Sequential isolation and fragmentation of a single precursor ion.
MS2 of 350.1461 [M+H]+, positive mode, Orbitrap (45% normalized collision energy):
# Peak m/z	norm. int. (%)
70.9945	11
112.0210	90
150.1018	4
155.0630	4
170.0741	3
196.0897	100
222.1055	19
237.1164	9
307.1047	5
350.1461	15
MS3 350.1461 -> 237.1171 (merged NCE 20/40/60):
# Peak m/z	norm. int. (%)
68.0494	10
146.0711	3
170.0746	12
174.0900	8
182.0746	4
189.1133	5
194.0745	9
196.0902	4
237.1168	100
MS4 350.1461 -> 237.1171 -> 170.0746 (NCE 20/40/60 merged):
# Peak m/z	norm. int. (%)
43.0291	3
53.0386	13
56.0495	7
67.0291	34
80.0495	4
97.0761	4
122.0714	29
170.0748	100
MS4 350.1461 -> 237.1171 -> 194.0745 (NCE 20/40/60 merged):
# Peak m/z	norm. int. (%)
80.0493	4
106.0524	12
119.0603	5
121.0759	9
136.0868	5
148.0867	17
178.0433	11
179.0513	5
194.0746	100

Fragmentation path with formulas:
C16H24N5S2+ -(C5H7NS)-> C11H17N4S+ -(C4H5N)-> C7H12N3S+
C16H24N5S2+ -(C5H7NS)-> C11H17N4S+ -(C2H5N)-> C9H12N3S+
{"formula": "C16H23N5S2", "smiles": "CCc1cc(N2CCN(Cc3csc(C)n3)CC2)nc(SC)n1"}
